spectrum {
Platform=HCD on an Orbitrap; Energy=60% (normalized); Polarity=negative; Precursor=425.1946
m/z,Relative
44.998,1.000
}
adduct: [M+HCOO]-
neutral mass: 380.1961
formula: C20H24N6O2
smiles: Cn1cc(C(=O)NCC2CCN(c3ccncc3)CC2)c(=O)c2cnn(C)c21
